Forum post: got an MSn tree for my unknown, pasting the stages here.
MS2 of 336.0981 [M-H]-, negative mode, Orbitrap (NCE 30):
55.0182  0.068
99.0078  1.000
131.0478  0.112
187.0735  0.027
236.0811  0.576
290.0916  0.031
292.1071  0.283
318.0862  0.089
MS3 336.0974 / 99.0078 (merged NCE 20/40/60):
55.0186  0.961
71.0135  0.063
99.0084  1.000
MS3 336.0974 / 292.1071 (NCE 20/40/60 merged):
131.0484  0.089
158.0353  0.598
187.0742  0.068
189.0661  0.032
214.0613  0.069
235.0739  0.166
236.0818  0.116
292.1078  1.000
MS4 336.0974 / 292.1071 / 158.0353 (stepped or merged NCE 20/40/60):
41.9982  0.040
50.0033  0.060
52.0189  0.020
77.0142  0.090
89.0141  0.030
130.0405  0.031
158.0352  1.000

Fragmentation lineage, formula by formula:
C18H14N3O4-, minus C14H11N3O gives C4H3O3-
C18H14N3O4-, minus CO2 gives C17H14N3O2-, minus C9H10O gives C8H4N3O-
1. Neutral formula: C18H15N3O4
2. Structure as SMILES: c12cnn(C(=O)c3ccccc3)c1ccc(NC(=O)CCC(=O)O)c2
